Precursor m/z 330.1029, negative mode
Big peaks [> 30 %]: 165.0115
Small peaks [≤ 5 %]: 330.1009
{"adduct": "[M-H]-", "formula": "C15H17N5O2S", "smiles": "CCn1nccc1C(=O)NCCn1c(C)nc2sccc2c1=O", "instrument": "Orbitrap ID-X", "collision_energy": "NCE 15%"}
